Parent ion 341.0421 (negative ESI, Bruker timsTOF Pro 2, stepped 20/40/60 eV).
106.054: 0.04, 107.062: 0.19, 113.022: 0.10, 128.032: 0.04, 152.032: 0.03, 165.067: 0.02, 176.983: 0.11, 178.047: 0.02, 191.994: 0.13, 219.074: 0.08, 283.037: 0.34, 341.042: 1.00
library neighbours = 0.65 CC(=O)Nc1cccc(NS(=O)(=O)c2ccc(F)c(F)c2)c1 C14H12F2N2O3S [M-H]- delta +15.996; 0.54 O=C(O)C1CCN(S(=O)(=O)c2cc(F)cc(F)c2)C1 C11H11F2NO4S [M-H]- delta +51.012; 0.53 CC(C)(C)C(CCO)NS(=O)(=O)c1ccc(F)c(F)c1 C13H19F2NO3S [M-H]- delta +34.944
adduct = [M-H]-
neutral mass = 342.0486
candidate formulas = C14H18ClF3S2 (+0.9 ppm), C14H12F2N2O4S (+2.3 ppm), C9H16ClF4N2O3P (-8.6 ppm); 128 CHNOPSFCl formulas within 10 ppm
formula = C14H12F2N2O4S
precursor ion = C14H11F2N2O4S-
rdbe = 9
name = N-[3-(3,4-difluorobenzenesulfonamido)phenyl]-2-hydroxyacetamide
smiles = O=C(CO)Nc1cccc(NS(=O)(=O)c2ccc(F)c(F)c2)c1
